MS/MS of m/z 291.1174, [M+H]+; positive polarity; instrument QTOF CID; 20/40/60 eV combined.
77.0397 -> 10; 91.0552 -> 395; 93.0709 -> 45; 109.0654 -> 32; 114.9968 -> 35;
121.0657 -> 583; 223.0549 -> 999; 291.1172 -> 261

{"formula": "C15H18N2O2S", "fragments": "223.0549 C10H11N2O2S+, 121.0657 C8H9O+, 91.0552 C7H7+", "diagnostic_ions": "91.0552 = benzyl/tropylium", "groups": "methoxy; thioether; benzene ring", "smiles": "COc1ccccc1Cc1nnc(SC2CCCC2)o1", "name": "2-(cyclopentylsulfanyl)-5-[(2-methoxyphenyl)methyl]-1,3,4-oxadiazole"}
